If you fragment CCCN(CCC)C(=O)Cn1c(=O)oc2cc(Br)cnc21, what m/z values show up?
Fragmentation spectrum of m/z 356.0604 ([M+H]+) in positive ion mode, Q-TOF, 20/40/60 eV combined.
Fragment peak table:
76.0182	20
102.1280	29	C6H16N+
114.1284	5	C7H16N+
124.1123	6	C8H14N+
155.9447	69
182.9557	48	C6H4BrN2+
226.9456	48	C7H4BrN2O2+
253.9560	13	C8H5BrN3O2+
254.9473	5
314.0136	10	C11H13BrN3O3+
356.0612	100	C14H19BrN3O3+
CCS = 173.7
